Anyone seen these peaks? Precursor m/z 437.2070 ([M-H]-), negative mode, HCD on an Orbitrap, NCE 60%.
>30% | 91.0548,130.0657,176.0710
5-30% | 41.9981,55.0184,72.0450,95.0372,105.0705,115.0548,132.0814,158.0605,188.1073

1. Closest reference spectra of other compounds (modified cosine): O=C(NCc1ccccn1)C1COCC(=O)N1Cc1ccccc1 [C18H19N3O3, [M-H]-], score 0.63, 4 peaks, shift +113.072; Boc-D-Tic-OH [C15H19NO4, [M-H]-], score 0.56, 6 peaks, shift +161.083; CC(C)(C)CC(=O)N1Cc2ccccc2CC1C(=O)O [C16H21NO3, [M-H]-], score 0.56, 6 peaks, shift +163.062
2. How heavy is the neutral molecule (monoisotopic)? 438.2155
3. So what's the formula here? C25H30N2O5
4. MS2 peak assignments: 176.0710 C10H10NO2-, 130.0657 C9H8N-, 91.0548 C7H7-
5. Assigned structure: CCOC(=O)C(CCc1ccccc1)NC(C)C(=O)N1Cc2ccccc2CC1C(=O)O
6. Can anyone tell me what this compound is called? quinapril
